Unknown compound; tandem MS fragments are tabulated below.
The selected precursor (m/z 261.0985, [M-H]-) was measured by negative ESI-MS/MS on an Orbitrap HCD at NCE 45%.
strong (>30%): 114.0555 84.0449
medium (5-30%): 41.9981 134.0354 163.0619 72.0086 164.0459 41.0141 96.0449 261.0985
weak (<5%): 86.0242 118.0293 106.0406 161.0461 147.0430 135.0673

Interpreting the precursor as [M-H]- gives M = 261.0985 + 1.0073, i.e. 262.1058 Da.
Candidate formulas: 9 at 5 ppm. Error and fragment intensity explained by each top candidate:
C8H18F3N2O2P -0.1 ppm, 81%
C7H14F4N4O2 +1.9 ppm, 81%
C12H14N4O3 -3.1 ppm, 100%
Highest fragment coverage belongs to C12H14N4O3, which deviates by -3.1 ppm and has RDBE 8.
Peak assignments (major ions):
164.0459 C7H6N3O2-, loss of C5H7NO
163.0619 C7H7N4O-, loss of C5H6O2
134.0354 C6H4N3O-, loss of C6H9NO2
114.0555 C5H8NO2-, loss of C7H5N3O
96.0449 C5H6NO-, loss of C7H7N3O2
84.0449 C4H6NO-, loss of C8H7N3O2
72.0086 C2H2NO2-, loss of C10H11N3O
41.9981 CNO-, loss of C11H13N3O2; cyanate
Structure: O=C(NCc1nc(-c2ccco2)n[nH]1)C1CCCO1 (C12H14N4O3).
